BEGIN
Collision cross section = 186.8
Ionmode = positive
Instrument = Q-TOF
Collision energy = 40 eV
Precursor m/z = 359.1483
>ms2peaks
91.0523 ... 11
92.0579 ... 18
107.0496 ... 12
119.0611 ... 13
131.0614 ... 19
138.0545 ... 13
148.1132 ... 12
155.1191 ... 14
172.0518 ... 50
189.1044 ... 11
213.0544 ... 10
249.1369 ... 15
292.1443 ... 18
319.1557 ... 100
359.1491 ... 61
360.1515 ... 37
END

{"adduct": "[M+Na]+", "neutral_mass": "336.1586", "formula": "C19H20N4O2", "smiles": "CN(C(=O)c1ncn(-c2ccccc2)n1)C(CO)Cc1ccccc1"}
